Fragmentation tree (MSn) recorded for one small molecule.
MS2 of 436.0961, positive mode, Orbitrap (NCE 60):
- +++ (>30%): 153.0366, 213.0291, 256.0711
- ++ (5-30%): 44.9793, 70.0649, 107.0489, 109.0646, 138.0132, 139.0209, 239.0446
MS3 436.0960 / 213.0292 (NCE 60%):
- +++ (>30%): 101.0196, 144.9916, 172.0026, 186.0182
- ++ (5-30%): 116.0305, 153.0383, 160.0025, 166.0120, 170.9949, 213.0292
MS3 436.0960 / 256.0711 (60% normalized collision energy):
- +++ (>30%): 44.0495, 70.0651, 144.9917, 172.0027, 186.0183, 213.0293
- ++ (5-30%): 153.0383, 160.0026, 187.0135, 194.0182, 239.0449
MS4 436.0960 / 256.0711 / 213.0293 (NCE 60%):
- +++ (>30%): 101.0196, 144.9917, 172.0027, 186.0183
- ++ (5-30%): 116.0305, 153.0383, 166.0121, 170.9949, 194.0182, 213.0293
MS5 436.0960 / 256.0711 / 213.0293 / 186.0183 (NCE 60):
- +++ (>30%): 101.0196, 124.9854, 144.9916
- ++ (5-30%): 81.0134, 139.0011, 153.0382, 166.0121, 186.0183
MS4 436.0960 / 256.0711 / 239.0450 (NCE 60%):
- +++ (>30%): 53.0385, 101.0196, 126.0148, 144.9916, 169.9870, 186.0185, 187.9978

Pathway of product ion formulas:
C20H20F2N3O2S2+, minus C11H13NO2S gives C9H7F2N2S+
C20H20F2N3O2S2+, minus C9H8O2S gives C11H12F2N3S+, minus C2H5N gives C9H7F2N2S+, minus CHN gives C8H6F2NS+
C20H20F2N3O2S2+, minus C9H8O2S gives C11H12F2N3S+, minus H3N gives C11H9F2N2S+
- Ionized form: [M+H]+
- what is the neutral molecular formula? C20H19F2N3O2S2
- Proposed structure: c1cc(SCC(=O)N2CCN(c3nc4c(F)cc(F)cc4s3)CC2)ccc1OC
